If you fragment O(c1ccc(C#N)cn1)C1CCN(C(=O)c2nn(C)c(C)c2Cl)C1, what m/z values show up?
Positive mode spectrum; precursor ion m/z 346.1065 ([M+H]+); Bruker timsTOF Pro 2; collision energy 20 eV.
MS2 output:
| m/z | rel. int. | ion |
|---|---|---|
| 157.0173 | 999 | C6H6ClN2O+ |
| 226.0752 | 607 | C10H13ClN3O+ |
| 346.1075 | 348 | C16H17ClN5O2+ |
| 173.0718 | 77 | C10H9N2O+ |
| 208.0652 | 20 | C10H11ClN3+ |
